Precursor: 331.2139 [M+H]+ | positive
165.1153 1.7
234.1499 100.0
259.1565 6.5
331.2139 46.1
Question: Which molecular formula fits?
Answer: C18H26N4O2
Question: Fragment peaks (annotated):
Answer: 259.1565 C14H19N4O+; 234.1499 C14H20NO2+
Question: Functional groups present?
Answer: tertiary amine; benzene ring; morpholine
Question: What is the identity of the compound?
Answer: 4-[(1-ethyl-1H-1,2,4-triazol-5-yl)methyl]-2,2-dimethyl-6-(phenoxymethyl)morpholine
Question: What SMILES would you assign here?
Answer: CCn1ncnc1CN1CC(COc2ccccc2)OC(C)(C)C1
Question: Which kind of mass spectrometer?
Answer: Bruker timsTOF Pro 2
Question: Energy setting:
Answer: 20 eV
Question: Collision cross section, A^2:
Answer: 183.0
